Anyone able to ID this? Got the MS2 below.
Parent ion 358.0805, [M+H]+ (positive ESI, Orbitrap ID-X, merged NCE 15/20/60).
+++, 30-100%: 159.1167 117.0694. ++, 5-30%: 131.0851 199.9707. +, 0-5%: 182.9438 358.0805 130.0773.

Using [M+H]+, the arithmetic 358.0805 - 1.0073 gives 357.0732 Da for M.
The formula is C19H20BrNO (+1.1 ppm, RDBE 10).
Formulas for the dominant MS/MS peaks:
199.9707 C7H7BrNO+, loss of C12H14
182.9438 C7H4BrO+, loss of C12H17N
159.1167 C12H15+, loss of C7H6BrNO
131.0851 C10H11+, loss of C9H10BrNO
117.0694 C9H9+, loss of C10H12BrNO
Bond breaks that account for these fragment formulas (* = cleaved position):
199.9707 *NC(=O)c1ccc(Br)cc1
182.9438 *C(=O)c1ccc(Br)cc1
159.1167 *C(C)c1ccc2c(c1)CCCC2
131.0851 *c1ccc2c(c1)CCCC2
ID: C(C)(NC(=O)c1ccc(Br)cc1)c1ccc2c(c1)CCCC2  FORMULA: C19H20BrNO
